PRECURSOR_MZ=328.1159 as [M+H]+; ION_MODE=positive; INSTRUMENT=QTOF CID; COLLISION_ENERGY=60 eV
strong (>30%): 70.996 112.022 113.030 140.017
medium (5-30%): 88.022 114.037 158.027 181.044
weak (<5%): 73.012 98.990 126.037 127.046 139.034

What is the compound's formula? C14H21N3O2S2
Predicted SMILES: Cc1nc(C)c(C(=O)N2CSCC2C(=O)NC(C)(C)C)s1
